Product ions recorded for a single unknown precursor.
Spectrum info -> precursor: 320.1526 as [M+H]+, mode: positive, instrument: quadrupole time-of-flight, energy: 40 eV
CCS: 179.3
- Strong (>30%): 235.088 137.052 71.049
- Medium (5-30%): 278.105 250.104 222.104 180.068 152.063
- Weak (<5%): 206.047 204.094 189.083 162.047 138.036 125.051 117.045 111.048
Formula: C15H18FN5O2
Name: N-{3-fluoro-4-[1-(propan-2-yl)-1H-1,2,3,4-tetrazol-5-yl]phenyl}oxolane-2-carboxamide
Smiles: CC(C)n1nnnc1-c1ccc(NC(=O)C2CCCO2)cc1F
